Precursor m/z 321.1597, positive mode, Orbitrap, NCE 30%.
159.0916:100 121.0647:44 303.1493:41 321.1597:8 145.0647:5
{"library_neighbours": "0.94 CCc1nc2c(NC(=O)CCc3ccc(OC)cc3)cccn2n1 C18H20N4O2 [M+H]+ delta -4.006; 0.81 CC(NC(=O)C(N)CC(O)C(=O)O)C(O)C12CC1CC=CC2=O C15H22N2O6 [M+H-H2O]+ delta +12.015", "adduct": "[M+H]+", "formula": "C20H20N2O2", "groups": "amide, methoxy, benzene ring, pyridine", "smiles": "COc1ccc(CCC(=O)Nc2cccc3ccc(C)nc23)cc1"}
